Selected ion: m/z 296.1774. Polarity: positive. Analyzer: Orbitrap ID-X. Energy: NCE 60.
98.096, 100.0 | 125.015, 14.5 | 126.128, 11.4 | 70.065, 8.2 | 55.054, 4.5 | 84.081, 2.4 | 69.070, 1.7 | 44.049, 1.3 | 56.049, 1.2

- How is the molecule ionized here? [M+H]+
- What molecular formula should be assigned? C17H26ClNO
- Note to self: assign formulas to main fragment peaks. 126.128 C8H16N+, 125.015 C7H6Cl+, 98.096 C6H12N+
- Any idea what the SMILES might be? Clc1ccc(CCCOCCCN2CCCCC2)cc1
- Proposed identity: Pitolisant
